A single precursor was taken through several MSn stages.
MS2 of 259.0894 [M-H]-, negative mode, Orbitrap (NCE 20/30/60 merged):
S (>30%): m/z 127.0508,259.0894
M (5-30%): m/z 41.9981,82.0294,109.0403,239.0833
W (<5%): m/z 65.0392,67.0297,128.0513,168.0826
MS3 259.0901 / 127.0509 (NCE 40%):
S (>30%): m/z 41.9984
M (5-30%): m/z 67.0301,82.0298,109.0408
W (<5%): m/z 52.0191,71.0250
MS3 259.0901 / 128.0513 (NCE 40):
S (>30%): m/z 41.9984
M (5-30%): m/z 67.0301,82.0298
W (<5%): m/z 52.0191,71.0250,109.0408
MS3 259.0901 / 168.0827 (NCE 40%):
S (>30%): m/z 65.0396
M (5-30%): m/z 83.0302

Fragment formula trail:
C11H13F2N2O3-, minus C6H6F2O gives C5H7N2O2-
C11H13F2N2O3-, minus C5H6FNO2 gives C6H7FNO-
C11H13F2N2O3-, minus C2H2FNO2 gives C9H11FNO-
- Elemental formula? C11H14F2N2O3
- Connectivity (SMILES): O=C1CCC(NC(=O)C2CCC(F)(F)C2)C(=O)N1
- Putative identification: N-(2,6-dioxopiperidin-3-yl)-3,3-difluorocyclopentane-1-carboxamide
